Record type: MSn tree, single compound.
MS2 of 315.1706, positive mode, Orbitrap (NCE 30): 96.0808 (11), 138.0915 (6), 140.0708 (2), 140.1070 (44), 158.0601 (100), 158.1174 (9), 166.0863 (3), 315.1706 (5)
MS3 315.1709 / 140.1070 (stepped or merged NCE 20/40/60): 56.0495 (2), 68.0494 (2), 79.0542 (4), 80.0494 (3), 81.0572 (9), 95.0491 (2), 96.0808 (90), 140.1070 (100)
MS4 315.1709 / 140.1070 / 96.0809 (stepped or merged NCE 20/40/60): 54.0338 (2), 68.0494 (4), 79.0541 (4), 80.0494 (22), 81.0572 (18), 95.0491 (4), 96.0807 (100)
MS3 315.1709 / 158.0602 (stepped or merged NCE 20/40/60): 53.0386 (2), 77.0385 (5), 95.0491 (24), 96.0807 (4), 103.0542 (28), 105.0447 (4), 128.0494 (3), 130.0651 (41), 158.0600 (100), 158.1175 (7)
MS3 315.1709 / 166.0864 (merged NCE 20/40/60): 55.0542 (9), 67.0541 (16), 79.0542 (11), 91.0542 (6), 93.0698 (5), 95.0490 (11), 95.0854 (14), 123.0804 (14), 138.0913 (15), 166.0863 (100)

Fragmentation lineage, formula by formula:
C18H23N2O3+, minus C10H9NO2 gives C8H14NO+, minus C2H4O gives C6H10N+
C18H23N2O3+, minus C8H15NO2 gives C10H8NO+
C18H23N2O3+, minus C9H11NO gives C9H12NO2+
Question: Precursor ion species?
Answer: [M+H]+
Question: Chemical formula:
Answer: C18H22N2O3
Question: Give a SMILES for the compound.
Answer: Cc1[nH]c2ccccc2c1C(=O)N1CCCC(CCC(=O)O)C1
